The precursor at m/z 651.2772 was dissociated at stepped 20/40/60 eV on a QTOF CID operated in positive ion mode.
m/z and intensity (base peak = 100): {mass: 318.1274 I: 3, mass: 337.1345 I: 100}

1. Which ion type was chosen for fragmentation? [2M+Na]+
2. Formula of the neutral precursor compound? C15H20F2N2O3
